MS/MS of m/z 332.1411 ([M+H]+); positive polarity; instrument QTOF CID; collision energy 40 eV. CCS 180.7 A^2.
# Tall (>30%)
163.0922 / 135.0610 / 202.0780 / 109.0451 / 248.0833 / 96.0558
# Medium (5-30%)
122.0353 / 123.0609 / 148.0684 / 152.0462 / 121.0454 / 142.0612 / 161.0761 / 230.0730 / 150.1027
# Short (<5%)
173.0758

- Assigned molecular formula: C17H18FN3O3
- Diagnostic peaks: 109.0451 = fluorobenzyl
- Groups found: carboxylic acid; amide; benzene ring; pyrazole; aryl fluoride
- What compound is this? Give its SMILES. CC1(C)CC1(C(=O)Nc1ccn(CC(=O)O)n1)c1ccc(F)cc1
